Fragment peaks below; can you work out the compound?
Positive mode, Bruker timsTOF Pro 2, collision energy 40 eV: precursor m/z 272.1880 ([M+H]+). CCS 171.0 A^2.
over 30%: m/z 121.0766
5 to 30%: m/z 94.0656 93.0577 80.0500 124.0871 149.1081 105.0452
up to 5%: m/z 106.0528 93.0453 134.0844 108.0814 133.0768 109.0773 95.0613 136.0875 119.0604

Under [M+H]+, neutral M equals 272.1880 - 1.0073 = 271.1807 Da.
10 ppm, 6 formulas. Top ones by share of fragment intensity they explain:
C12H22FN5O -0.4 ppm, 94%
C14H26ClN3 -3.0 ppm, 26%
C15H21N5 +3.8 ppm, 99%
C12H25N5S -8.6 ppm, 93%
Note: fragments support C15H21N5 best. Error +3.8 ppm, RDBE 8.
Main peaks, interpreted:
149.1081 C9H13N2+, loss of C6H9N3
124.0871 C6H10N3+, loss of C9H12N2
121.0766 C7H9N2+, loss of C8H13N3
106.0528 C6H6N2+, loss of C9H16N3
105.0452 C6H5N2+, loss of C9H17N3
93.0577 C6H7N+, loss of C9H15N4
80.0500 C5H6N+, loss of C10H16N4
Fragmentation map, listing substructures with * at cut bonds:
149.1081 *Cc1c(C2CCC2)cnn1C
124.0871 *Nc1cc(C)nc(C)n1
121.0766 *c1c(C2CCC2)cnn1*
106.0528 *c1cc(C)nc(C)n1
Result: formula C15H21N5, SMILES Cc1cc(NCc2c(C3CCC3)cnn2C)nc(C)n1
